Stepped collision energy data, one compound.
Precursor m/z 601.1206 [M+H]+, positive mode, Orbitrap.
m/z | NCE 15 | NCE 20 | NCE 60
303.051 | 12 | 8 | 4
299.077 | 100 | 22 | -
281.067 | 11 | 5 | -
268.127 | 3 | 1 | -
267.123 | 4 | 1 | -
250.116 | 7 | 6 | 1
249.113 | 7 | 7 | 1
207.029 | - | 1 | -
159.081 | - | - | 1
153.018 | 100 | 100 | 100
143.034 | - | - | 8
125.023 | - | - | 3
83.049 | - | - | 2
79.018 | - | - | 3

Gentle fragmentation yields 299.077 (C13H15O8+) as the main ion, while stronger fragmentation makes 153.018 (C7H5O4+) the main ion.
{"fragments": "303.051 C15H11O7+; 299.077 C13H15O8+; 281.067 C13H13O7+; 153.018 C7H5O4+", "formula": "C28H24O15", "class": "Flavonoid glycosides", "name": "3''-Galloylquercitrin", "smiles": "O1C(C)C(O)C(OC(=O)c2cc(O)c(O)c(O)c2)C(O)C1Oc1c(-c2ccc(O)c(O)c2)oc2cc(O)cc(O)c2c1=O"}
